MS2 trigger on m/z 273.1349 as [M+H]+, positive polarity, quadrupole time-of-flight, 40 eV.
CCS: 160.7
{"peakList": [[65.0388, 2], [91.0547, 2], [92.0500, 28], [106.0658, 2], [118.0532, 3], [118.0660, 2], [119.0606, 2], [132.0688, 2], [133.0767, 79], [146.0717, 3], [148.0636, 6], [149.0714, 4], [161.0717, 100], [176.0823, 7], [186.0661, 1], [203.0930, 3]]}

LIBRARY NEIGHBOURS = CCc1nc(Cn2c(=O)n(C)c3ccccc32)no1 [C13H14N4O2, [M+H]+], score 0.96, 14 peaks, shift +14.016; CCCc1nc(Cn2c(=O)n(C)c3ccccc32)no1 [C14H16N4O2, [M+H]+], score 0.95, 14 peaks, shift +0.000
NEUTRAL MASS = 272.1273
FORMULA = C14H16N4O2
SMILES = CC(C)c1nc(Cn2c(=O)n(C)c3ccccc32)no1
